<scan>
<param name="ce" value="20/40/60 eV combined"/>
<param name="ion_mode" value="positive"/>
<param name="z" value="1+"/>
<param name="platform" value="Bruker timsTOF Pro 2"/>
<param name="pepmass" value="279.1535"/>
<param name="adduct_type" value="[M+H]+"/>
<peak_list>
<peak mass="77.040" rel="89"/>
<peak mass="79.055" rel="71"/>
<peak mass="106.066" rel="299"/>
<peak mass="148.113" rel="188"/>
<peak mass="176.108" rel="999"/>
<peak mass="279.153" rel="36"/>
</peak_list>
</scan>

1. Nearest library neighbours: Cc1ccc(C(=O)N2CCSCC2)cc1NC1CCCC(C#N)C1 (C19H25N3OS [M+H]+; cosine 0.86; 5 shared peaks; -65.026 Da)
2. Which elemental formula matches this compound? C15H22N2OS
3. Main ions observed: 176.108 C11H14NO+, 148.113 C10H14N+, 106.066 C7H8N+, 77.040 C6H5+
4. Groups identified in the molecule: amide, aniline nitrogen, thioether, benzene ring
5. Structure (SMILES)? CC(C)Nc1cc(C(=O)N2CCSCC2)ccc1C
